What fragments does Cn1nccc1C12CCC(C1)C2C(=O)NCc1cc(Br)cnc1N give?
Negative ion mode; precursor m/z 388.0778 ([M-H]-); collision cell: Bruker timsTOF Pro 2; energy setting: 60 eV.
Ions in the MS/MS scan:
peak_list <- data.frame(productMz = c(78.919, 161.107, 145.078, 94.053, 170.956, 159.095, 131.061, 130.052),
  y = c(100, 25, 14, 12, 11, 9, 8, 8),
  assignment = c("Br-", "C10H13N2-", "C9H9N2-", "C5H6N2-", "C5H4BrN2-", "C10H11N2-", "C8H7N2-", "C8H6N2-"))
CCS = 184.1
